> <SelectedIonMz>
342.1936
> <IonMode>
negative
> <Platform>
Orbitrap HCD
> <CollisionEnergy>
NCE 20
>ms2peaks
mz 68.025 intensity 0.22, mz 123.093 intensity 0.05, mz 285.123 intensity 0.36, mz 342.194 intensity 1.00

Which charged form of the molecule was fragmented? [M-H]-. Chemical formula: C18H25N5O2. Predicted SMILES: N1(C(=O)Nc2ccc(OCCCC)cc2)CCC(n2ccnn2)CC1. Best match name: N-(4-butoxyphenyl)-4-(1H-1,2,3-triazol-1-yl)piperidine-1-carboxamide.
